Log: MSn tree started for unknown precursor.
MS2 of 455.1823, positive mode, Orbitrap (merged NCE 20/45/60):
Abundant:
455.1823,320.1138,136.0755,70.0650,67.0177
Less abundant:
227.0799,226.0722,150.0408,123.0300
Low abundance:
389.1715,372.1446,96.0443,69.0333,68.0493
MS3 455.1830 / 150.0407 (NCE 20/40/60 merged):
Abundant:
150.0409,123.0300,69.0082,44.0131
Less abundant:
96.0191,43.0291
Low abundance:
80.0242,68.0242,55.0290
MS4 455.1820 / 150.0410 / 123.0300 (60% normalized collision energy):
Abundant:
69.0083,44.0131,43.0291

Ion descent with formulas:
C25H23N6O3+, minus C20H19NO2 gives C5H4N5O+, minus CHN gives C4H3N4O+
- Which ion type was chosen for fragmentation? [M+H]+
- What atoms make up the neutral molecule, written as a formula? C25H22N6O3
- Structure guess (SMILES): c12c(N)ncnc1n(C1CCN(C(=O)C#CC)C1)c(=O)n2-c1ccc(Oc2ccccc2)cc1
- Identified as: Tirabrutinib
